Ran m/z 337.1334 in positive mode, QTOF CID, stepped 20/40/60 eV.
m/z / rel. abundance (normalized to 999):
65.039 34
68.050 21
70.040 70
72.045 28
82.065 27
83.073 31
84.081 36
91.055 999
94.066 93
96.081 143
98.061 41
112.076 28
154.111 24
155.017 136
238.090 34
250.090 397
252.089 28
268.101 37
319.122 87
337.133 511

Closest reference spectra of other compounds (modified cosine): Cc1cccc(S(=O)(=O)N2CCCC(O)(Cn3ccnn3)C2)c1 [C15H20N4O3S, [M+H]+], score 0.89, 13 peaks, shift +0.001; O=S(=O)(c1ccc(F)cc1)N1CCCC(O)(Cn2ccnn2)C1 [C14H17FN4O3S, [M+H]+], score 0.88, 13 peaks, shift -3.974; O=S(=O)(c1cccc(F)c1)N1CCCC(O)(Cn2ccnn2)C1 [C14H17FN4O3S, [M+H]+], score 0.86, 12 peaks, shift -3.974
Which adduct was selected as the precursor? [M+H]+
What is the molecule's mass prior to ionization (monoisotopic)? 336.1256
Assigned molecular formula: C15H20N4O3S
Fragment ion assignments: 250.090 C13H16NO2S+; 96.081 C6H10N+; 91.055 C7H7+
double_bond_equivalents: 8
Molecular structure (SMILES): Cc1ccccc1S(=O)(=O)N1CCCC(O)(Cn2ccnn2)C1
